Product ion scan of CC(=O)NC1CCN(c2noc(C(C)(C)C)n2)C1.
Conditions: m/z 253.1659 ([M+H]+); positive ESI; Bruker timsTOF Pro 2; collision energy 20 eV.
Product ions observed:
110.072, 52 <C5H8N3+> | 151.099, 21 <C7H11N4+> | 152.083, 26 <C7H10N3O+> | 154.098, 42 <C7H12N3O+> | 194.129, 351 <C10H16N3O+> |
211.156, 999 <C10H19N4O+> | 212.140, 30 | 253.166, 956 <C12H21N4O2+>
Collision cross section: 160.6
